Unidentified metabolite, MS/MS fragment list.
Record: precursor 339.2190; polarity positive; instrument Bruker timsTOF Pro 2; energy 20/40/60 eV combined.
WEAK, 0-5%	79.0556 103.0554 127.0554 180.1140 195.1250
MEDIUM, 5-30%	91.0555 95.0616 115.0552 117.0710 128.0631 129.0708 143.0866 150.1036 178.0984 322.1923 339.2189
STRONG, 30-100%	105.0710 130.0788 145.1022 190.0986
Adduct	[M+H]+
Neutral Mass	338.2107
Precursor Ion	C20H27N4O+
Diagnostic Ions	91.0555 = benzyl/tropylium
Formula	C20H26N4O
Rdbe	10
Groups	lactam, secondary amine, benzene ring, pyrazole
Smiles	Cc1ccccc1C1CC(NC2CCC(=O)NC2c2ccnn2C)C1
Name	(5R,6R)-6-(1-methyl-1H-pyrazol-5-yl)-5-{[3-(2-methylphenyl)cyclobutyl]amino}piperidin-2-one
